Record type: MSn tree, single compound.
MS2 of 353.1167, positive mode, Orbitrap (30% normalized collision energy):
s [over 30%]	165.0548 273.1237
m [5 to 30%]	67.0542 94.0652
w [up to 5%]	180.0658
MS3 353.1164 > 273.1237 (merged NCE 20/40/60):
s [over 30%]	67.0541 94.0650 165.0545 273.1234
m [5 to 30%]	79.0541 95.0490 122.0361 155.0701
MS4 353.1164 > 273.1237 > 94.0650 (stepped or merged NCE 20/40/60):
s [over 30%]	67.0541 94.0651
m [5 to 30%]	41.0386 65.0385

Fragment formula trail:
C16H21N2O5S+ -(CH4O2S)-> C15H17N2O3+
Precursor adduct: [M+H]+. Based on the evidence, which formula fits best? C16H20N2O5S. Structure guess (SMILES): COc1ccc(-c2nc(C3(S(C)(=O)=O)CCCC3)no2)cc1OC.
